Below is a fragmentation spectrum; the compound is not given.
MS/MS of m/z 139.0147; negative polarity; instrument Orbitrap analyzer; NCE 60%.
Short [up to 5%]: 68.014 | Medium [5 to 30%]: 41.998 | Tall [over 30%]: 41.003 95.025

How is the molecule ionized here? [M-H]-. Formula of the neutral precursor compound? C5H4N2O3. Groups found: carboxylic acid; pyrimidine. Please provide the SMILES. O=C(O)c1cnc[nH]c1=O.
